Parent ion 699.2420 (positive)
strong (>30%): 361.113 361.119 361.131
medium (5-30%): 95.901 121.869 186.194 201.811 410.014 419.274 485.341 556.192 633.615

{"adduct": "[2M+Na]+", "formula": "C14H19ClN6O2", "instrument": "Bruker timsTOF Pro 2", "collision_energy": "60 eV", "ccs": "254.7"}
